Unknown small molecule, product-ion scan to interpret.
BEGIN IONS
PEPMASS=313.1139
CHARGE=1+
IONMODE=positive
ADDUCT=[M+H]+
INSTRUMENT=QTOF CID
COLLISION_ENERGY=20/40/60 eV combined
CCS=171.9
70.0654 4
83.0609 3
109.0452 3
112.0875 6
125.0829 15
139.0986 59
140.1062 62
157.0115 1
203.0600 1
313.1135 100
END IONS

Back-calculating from [M+H]+, 313.1139 - 1.0073 yields a neutral mass of 312.1066 Da.
Q: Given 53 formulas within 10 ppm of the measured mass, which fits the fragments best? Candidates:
C8H12F4N8O -1.3 ppm, 100%
C11H11F3N8 +2.4 ppm, 100%
C13H17FN4O2S +3.2 ppm, 100%
C10H15F3N4O4 +6.7 ppm, 100%
Coverage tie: C13H17FN4O2S and C11H11F3N8. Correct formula C13H17FN4O2S, mass error +3.2 ppm, RDBE 7.
Fragment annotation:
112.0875 C5H10N3+, loss of C8H8FNO2S
109.0452 C7H6F+, loss of C6H12N4O2S; fluorobenzyl
Solution: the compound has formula C13H17FN4O2S and SMILES Cc1cc(S(=O)(=O)Nc2nc(C(C)C)nn2C)ccc1F.
